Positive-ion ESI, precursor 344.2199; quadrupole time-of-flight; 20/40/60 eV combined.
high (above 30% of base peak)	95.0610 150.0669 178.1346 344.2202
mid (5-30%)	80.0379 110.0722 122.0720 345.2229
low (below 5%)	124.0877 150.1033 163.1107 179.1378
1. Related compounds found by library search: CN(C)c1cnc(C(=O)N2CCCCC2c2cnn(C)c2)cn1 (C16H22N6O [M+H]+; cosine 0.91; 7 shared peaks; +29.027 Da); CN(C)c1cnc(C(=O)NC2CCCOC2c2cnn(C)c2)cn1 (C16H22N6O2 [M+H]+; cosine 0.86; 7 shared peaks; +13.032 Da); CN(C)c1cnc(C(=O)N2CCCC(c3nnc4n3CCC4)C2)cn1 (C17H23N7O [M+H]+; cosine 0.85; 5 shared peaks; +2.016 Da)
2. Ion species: [M+H]+
3. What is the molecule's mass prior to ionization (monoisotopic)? 343.2121
4. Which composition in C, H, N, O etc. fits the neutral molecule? C17H25N7O
5. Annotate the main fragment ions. 178.1346 C10H16N3+, 150.0669 C7H8N3O+, 124.0877 C6H10N3+, 122.0720 C6H8N3+, 110.0722 C5H8N3+, 95.0610 C5H7N2+, 80.0379 C4H4N2+
6. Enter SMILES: Cc1cc(N2CCCC(NC(=O)c3cnc(N(C)C)cn3)C2)n(C)n1
